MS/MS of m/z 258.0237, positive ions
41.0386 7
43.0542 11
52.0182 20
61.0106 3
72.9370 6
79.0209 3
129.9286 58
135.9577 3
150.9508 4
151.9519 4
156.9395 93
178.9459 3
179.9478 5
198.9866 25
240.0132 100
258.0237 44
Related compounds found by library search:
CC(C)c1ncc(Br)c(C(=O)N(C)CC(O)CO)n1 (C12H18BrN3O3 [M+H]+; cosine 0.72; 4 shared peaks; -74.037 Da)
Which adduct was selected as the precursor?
[M+H]+
Formula:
C9H12BrN3O
Formula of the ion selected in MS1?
C9H13BrN3O+
Connectivity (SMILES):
CNC(=O)c1nc(C(C)C)ncc1Br
Which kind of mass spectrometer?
Orbitrap ID-X, MSn scans merged into one pseudo-MS2
Collision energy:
NCE 20/30/40/60 merged
